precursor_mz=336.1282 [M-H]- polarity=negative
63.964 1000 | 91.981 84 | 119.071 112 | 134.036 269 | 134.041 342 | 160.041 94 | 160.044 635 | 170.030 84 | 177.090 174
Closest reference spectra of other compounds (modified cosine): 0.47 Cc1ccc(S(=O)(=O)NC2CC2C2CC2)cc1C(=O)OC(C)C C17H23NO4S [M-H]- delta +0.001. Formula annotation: C17H23NO4S. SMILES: C1C=CCC1CNS(=O)(=O)c1ccc(C)c(C(=O)OC(C)C)c1. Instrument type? Bruker timsTOF Pro 2. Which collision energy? 60 eV. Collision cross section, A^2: 186.2.
